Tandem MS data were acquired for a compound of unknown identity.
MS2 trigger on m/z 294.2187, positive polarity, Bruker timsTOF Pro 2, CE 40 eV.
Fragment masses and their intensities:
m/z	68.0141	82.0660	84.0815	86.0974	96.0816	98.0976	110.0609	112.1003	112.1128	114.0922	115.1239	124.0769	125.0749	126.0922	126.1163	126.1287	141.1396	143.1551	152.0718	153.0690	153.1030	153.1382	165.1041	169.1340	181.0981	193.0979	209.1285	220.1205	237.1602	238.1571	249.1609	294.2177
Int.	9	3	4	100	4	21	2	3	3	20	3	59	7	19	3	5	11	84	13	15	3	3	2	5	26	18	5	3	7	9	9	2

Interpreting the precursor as [M+H]+ gives M = 294.2187 - 1.0073, i.e. 293.2114 Da.
Q: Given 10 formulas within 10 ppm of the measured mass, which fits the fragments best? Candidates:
C9H27N9S +1.4 ppm, 68%
C16H27N3O2 +3.7 ppm, 95%
C11H28ClN7 +6.7 ppm, 69%
C9H24FN9O +9.0 ppm, 76%
C9H24FN9O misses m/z 152.0718; C16H27N3O2 gets it as C8H10NO2+.
Chosen: C16H27N3O2. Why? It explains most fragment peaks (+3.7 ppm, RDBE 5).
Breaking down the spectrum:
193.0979 C10H13N2O2+, loss of C6H15N
181.0981 C9H13N2O2+, loss of C7H15N
152.0718 C8H10NO2+, loss of C8H18N2
143.1551 C8H19N2+, loss of C8H9NO2
126.0922 C7H12NO+, loss of C9H16N2O
124.0769 C7H10NO+, loss of C9H18N2O
114.0922 C6H12NO+, loss of C10H16N2O
98.0976 C6H12N+, loss of C10H16N2O2
86.0974 C5H12N+, loss of C11H16N2O2
Candidate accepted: CCC(C)c1cc(C(=O)N2CC(C)N(CC)CC2C)on1, C16H27N3O2.
